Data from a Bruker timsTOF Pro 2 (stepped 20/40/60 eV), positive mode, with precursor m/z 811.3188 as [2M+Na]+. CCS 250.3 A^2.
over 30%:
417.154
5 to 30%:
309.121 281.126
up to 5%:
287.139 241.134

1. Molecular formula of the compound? C21H22N4O4
2. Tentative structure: CN(C(=O)CCc1nc(-c2ccco2)no1)C1CCCN(c2ccccc2)C1=O
